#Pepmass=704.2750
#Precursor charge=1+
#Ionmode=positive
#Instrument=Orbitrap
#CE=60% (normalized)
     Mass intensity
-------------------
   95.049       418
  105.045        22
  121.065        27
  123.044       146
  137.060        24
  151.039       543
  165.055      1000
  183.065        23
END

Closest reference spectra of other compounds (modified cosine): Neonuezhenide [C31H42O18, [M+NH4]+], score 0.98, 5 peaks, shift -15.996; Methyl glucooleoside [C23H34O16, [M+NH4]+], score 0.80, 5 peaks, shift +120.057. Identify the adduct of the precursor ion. [M+NH4]+. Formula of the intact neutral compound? C31H42O17. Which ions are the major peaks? 165.055 C9H9O3+, 151.039 C8H7O3+, 123.044 C7H7O2+, 95.049 C6H7O+. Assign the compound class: Lipids and lipid-like molecules / Saccharolipids. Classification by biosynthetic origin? Terpenoids / Monoterpenoids. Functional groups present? ester, phenol, alcohol, methoxy, glycoside, benzene ring. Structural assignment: CC=C1C(OC2OC(CO)C(O)C(O)C2O)OC=C(C(=O)OC)C1CC(=O)OCC1OC(OCCc2ccc(O)cc2)C(O)C(O)C1O. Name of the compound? Nuezhenide. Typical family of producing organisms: Oleaceae.
